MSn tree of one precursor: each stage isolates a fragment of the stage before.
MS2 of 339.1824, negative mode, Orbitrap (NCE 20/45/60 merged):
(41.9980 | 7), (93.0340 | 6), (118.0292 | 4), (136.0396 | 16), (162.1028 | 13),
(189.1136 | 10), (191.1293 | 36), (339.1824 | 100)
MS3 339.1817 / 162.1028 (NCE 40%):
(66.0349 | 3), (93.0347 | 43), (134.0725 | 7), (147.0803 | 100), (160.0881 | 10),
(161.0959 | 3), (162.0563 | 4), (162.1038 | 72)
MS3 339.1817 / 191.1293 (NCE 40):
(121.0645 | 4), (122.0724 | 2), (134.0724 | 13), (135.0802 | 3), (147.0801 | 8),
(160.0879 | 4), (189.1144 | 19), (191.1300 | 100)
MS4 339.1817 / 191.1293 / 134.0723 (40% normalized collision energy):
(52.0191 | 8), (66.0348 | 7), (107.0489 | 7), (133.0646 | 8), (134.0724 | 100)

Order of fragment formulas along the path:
C19H23N4O2-, minus C10H11NO2 gives C9H12N3-
C19H23N4O2-, minus C9H8O2 gives C10H15N4-, minus C3H7N gives C7H8N3-
- What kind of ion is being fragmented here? [M-H]-
- Suggest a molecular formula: C19H24N4O2
- Library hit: 4-(5-CYCLOPROPYL-4H-1,2,4-TRIAZOL-3-YL)-1-(2-ETHOXYBENZOYL)PIPERIDINE
- Give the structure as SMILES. CCOc1ccccc1C(=O)N1CCC(c2nc(C3CC3)n[nH]2)CC1
